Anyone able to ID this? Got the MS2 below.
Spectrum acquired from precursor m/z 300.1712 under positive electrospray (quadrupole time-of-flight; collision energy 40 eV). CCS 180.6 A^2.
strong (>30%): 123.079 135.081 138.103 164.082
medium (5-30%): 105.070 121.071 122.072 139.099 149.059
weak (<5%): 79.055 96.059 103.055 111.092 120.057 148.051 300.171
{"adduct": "[M+H]+", "formula": "C17H21N3O2", "smiles": "c1(OC)cccc(C(C)C(=O)Nc2cnc(C(C)C)nc2)c1", "name": "2-(3-methoxyphenyl)-N-[2-(propan-2-yl)pyrimidin-5-yl]propanamide"}
